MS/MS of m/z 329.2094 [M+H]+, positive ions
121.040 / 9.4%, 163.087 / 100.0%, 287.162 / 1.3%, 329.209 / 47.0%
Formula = C17H24N6O
Smiles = c1(N2CCN(C(=O)c3ccc(NC(C)C)nc3)CC2)cnn(C)c1
Name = 5-[4-(1-methyl-1H-pyrazol-4-yl)piperazine-1-carbonyl]-N-(propan-2-yl)pyridin-2-amine
Instrument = Bruker timsTOF Pro 2
Collision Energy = 20 eV
Ccs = 193.4
